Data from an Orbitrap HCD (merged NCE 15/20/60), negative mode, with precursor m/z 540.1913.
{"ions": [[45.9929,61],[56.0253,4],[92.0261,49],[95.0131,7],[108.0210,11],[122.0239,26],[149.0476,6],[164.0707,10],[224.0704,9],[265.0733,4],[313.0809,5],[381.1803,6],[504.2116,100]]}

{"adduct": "[M+Cl]-", "candidate_formulas": "C28H31N3O6 (+1.2 ppm), C21H41Cl2NO8 (+1.9 ppm), C22H32FN9S2 (+2.5 ppm), C26H36FN3O2S2 (-2.8 ppm); 126 CHNOPSFCl formulas within 5 ppm", "formula": "C28H31N3O6", "class": "Benzylpiperidines", "smiles": "c1ccc(CN2CCCC(OC(=O)C3=C(C)NC(C)=C(C(=O)OC)C3c3cccc([N+](=O)[O-])c3)C2)cc1", "name": "Benidipine"}
